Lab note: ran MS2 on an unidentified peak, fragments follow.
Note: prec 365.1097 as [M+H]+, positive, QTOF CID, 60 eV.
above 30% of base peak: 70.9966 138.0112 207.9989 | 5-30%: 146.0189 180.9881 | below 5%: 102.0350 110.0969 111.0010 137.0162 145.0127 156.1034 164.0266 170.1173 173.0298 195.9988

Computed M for [M+H]+: 365.1097 - 1.0073 = 364.1024
Mass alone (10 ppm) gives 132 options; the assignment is C18H21ClN2O2S, error +3.3 ppm, RDBE 9.
The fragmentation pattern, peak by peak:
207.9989 C10H7ClNS+, loss of C8H15NO2
173.0298 C10H7NS+, loss of C8H15ClNO2
111.0010 C4H3N2S+, loss of C14H19ClO2
Portions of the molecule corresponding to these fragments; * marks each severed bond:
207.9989 *Cc1csc(-c2ccc(Cl)cc2)n1
173.0298 *Cc1csc(-c2ccc(*)cc2)n1
The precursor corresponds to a C18H21ClN2O2S species with structure CC1CCC(C(=O)O)C(C)N1Cc1csc(-c2ccc(Cl)cc2)n1.
